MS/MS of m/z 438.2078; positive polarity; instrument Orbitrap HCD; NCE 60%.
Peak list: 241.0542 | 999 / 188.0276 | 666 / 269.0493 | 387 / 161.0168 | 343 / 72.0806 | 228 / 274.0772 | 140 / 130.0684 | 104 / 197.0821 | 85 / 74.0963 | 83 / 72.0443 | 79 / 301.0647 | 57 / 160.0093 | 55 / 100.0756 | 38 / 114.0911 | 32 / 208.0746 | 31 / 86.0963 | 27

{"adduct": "[M+H]+", "formula": "C22H27N7OS", "groups": "amide, thioether, benzene ring, pyrazole, pyrimidine", "smiles": "CCN(CC)C(=O)CSc1nc2ccccc2c2nc(CCn3nc(C)cc3C)nn12"}
